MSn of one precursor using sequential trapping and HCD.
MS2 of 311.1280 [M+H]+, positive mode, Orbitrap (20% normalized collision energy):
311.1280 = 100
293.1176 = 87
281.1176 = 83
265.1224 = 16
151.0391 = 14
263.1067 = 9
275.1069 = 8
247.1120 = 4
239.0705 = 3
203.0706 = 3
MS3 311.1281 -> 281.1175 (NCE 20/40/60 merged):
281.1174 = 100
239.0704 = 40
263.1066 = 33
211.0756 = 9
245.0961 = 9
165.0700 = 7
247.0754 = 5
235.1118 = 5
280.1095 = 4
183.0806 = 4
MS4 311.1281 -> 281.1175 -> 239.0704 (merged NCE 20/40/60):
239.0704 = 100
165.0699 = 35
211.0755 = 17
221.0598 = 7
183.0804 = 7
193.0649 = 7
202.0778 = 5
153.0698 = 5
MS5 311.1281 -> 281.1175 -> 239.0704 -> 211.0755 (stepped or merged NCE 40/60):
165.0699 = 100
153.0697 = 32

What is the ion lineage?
C19H19O4+ -(CH2O)-> C18H17O3+ -(C3H6)-> C15H11O3+ -(CO)-> C14H11O2+
1. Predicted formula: C19H18O4
2. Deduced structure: CC1Cc2ccc3c(c2C(O)C1)C(=O)c1cccc(O)c1C3O
